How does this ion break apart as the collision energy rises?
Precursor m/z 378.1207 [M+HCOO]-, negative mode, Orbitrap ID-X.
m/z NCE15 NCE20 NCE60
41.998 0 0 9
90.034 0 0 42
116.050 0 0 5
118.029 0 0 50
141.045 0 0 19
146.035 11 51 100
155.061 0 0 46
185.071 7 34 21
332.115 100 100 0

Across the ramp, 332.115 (C18H14N5O2-) is the base peak at the low end and 146.035 (C7H4N3O-) at the high end.
FRAGMENTS: 332.115 C18H14N5O2-, 155.061 C10H7N2-, 146.035 C7H4N3O-, 141.045 C9H5N2-
FORMULA: C18H15N5O2
SMILES: O=C(NCCn1nnc2ccccc2c1=O)c1c[nH]c2ccccc12
